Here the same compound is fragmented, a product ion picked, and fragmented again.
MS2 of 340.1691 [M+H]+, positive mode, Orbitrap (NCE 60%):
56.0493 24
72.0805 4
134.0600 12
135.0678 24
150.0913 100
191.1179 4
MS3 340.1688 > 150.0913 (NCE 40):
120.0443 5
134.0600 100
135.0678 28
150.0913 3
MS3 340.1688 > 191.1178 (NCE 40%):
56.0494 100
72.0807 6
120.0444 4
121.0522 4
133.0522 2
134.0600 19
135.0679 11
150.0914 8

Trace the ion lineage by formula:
C16H26N3O3S+ -(C7H14N2O2S)-> C9H12NO+
C16H26N3O3S+ -(C5H11NO2S)-> C11H15N2O+
formula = C16H25N3O3S
smiles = O=S(=O)(N1CCN(c2ccccc2OC)CC1)N1CCC(C)C1
